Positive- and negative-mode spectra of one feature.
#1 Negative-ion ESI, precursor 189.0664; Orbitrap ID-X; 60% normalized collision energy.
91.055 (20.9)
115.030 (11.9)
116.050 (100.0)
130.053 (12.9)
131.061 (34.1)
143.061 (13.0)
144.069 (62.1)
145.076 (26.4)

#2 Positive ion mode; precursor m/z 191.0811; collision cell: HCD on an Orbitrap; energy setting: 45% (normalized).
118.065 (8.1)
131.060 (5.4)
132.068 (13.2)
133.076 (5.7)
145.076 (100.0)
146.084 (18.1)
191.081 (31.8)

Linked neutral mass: 190.0737 from 189.0664 as [M-H]-, 190.0738 from 191.0811 as [M+H]+
FORMULA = C10H10N2O2
FRAGMENTS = from the [M+H]+ precursor, 146.084 C9H10N2+, 145.076 C9H9N2+, 133.076 C8H9N2+, 132.068 C8H8N2+, 131.060 C8H7N2+
SMILES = Cc1ccc2c(c1)ncn2CC(=O)O
